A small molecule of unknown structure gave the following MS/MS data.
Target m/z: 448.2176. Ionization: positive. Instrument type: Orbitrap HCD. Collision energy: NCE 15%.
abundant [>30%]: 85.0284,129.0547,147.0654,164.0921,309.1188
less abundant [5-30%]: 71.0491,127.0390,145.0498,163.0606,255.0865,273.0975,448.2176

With [M+NH4]+ as the ion type, we get M = 448.2176 - 18.0338 = 430.1838.
Formula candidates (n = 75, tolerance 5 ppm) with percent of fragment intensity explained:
C14H23FN10O5 +0.2 ppm, 100%
C20H30O10 -0.3 ppm, 100%
C16H26F4N4O5 -0.4 ppm, 100%
C21H34O5S2 -2.3 ppm, 100%
Candidate C20H30O10 preferred (-0.3 ppm, RDBE 6); candidates such as C21H34O5S2 achieve the same coverage only with more heteroatom kinds.
How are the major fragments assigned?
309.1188 C12H21O9+, loss of C8H13NO
273.0975 C12H17O7+, loss of C8H17NO3
147.0654 C6H11O4+, loss of C14H23NO6
145.0498 C6H9O4+, loss of C14H25NO6
129.0547 C6H9O3+, loss of C14H25NO7
85.0284 C4H5O2+, loss of C16H29NO8
71.0491 C4H7O+, loss of C16H27NO9
Structural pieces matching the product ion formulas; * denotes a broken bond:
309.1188 *C1OC(COC2OC(C)C(O)C(O)C2O)C(O)C(O)C1O
147.0654 *C1OC(C)C(O)C(O)C1O
145.0498 *C1OC(C)C(O)C(O)C1O
85.0284 *C(C)C(O)C(*)O
The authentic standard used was 2-Phenylethyl D-rutinoside, C20H30O10, SMILES CC1OC(OCC2OC(OCCc3ccccc3)C(O)C(O)C2O)C(O)C(O)C1O.
NPClassifier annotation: Shikimates and Phenylpropanoids; Phenylethanoids (C6-C2); Phenylethanoids
